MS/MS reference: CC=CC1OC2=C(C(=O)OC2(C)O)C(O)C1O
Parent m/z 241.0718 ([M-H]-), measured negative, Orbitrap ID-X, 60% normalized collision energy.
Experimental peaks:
	41.0029/0.651 C2HO-
	43.0186/0.438 C2H3O-
	57.0342/0.220 C3H5O-
	59.0135/0.437 C2H3O2-
	67.0186/0.283 C4H3O-
	69.0342/0.925 C4H5O-
	83.0499/0.755 C5H7O-
	85.0292/1.000 C4H5O2-
